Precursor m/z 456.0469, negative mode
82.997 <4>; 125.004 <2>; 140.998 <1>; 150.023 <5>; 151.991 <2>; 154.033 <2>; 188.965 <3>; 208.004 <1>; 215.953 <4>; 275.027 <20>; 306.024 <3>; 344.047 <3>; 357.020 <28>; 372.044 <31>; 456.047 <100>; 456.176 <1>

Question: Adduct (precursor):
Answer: [M-H]-
Question: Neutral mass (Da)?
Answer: 457.0533
Question: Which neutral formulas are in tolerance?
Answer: C17H9F6N7S (-0.6 ppm), C18H20ClN3O5S2 (+1.9 ppm), C19H9F6N3O4 (+9.7 ppm); 359 CHNOPSFCl formulas within 10 ppm
Question: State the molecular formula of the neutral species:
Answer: C18H20ClN3O5S2
Question: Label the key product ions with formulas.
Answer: 357.020 C13H12ClN3O5S-, 150.023 C4H8NO3S-, 82.997 C4H3S-
Question: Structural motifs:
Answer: amide; sulfonamide; benzene ring; morpholine; thiophene; aryl chloride
Question: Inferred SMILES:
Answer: CN(CC(=O)Nc1ccc(Cl)c(S(=O)(=O)N2CCOCC2)c1)C(=O)c1cccs1
Question: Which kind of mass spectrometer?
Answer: Bruker timsTOF Pro 2
Question: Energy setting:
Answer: stepped 20/40/60 eV
Question: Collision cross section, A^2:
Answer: 204.0
